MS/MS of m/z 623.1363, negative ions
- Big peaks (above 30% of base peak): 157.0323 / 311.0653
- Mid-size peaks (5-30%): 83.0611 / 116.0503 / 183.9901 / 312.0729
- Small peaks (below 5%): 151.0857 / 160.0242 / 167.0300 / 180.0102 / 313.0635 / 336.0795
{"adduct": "[2M-H]-", "neutral_mass": "312.0715", "formula": "C12H16N4O2S2", "groups": "amide, thioether, thiophene", "smiles": "CCCn1c(O)nnc1SCC(=O)NCc1cccs1", "name": "2-[(5-hydroxy-4-propyl-4H-1,2,4-triazol-3-yl)sulfanyl]-N-[(thiophen-2-yl)methyl]acetamide", "instrument": "Bruker timsTOF Pro 2", "collision_energy": "40 eV", "ccs": "234.1"}
